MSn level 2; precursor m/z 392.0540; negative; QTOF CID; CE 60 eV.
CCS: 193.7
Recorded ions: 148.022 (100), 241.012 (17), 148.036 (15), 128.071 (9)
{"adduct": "[M-H]-", "formula": "C17H16FN3O3S2", "smiles": "Cc1nc2ccc(S(=O)(=O)N(C)CC(=O)Nc3ccc(F)cc3)cc2s1"}
